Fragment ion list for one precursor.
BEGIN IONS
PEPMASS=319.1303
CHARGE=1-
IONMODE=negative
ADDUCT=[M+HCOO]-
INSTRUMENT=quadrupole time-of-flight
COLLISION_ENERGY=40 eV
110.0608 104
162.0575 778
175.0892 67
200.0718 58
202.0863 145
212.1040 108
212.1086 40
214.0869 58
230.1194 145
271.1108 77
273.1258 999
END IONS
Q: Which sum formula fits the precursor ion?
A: C16H19N2O5-
Q: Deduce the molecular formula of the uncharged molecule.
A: C15H18N2O3
Q: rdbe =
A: 8
Q: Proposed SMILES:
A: CC1NC(=O)CCC1NC(=O)c1ccc2c(c1)COC2
